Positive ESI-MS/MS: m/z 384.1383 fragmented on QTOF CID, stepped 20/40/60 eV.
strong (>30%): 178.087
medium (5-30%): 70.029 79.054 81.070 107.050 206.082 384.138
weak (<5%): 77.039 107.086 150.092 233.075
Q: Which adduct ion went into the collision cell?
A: [M+H]+
Q: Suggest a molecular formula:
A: C20H21N3O3S
Q: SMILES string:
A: CC(C(=O)Nc1sc2c(c1C#N)CCCC2)N1C(=O)C2CC=CCC2C1=O
